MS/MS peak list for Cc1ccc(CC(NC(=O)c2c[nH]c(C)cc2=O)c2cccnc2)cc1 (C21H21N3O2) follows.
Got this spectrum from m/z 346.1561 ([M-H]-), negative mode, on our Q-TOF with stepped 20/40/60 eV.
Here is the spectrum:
107.038;0.78
135.033;0.26
151.052;0.03
241.086;0.66
346.157;1.00
CCS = 189.4
